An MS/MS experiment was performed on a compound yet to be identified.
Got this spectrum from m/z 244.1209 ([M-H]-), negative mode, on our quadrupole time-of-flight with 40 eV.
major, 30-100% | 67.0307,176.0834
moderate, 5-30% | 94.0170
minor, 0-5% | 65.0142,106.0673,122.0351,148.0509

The [M-H]- assignment implies a neutral mass of 244.1209 + 1.0073 = 245.1282 Da.
With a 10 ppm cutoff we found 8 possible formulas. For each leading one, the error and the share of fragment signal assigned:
C12H15N5O +2.1 ppm, 100%
C9H16FN5O2 -2.6 ppm, 75%
C10H20N3O2P -4.6 ppm, 75%
C11H20ClN3O -5.4 ppm, 74%
The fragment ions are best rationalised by C12H15N5O (delta +2.1 ppm, RDBE 8).
Proposed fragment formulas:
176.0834 C9H10N3O-, loss of C3H4N2
67.0307 C3H3N2-, loss of C9H11N3O
65.0142 C3HN2-, loss of C9H13N3O
Conclusion: 3-(1H-pyrazol-1-yl)-1-(1H-pyrazole-5-carbonyl)piperidine, C12H15N5O, O=C(c1ccn[nH]1)N1CCCC(n2cccn2)C1.
FYI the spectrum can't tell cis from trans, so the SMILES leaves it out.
